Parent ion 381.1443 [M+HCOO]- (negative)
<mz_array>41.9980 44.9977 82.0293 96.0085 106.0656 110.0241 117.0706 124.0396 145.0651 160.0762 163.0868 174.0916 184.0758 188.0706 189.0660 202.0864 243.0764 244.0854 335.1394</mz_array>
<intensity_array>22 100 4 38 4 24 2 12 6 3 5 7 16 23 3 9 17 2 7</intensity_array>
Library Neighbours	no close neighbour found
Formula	C20H20N2O3
Fragments	243.0764 C13H11N2O3-, 188.0706 C11H10NO2-, 110.0241 C5H4NO2-, 96.0085 C4H2NO2-, 41.9980 CNO-
Diagnostic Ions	41.9980 = cyanate
Rdbe	12
Groups	amide, imide, benzene ring
Smiles	c1(C)cccc(NC(=O)CN2C(=O)C3C4C=CC(C5CC45)C3C2=O)c1
Instrument	Orbitrap ID-X
Collision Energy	NCE 60%
